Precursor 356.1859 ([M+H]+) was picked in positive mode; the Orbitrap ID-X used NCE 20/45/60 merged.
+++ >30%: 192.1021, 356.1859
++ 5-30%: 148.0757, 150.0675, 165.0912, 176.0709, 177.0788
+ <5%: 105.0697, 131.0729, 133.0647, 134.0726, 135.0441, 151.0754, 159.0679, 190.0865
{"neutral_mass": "355.1784", "precursor_ion": "C21H26NO4+", "formula": "C21H25NO4", "class": "Alkaloids and derivatives / Protoberberine alkaloids and derivatives", "smiles": "COc1cc2c(cc1OC)C1Cc3ccc(OC)c(OC)c3CN1CC2", "name": "Rotundine"}
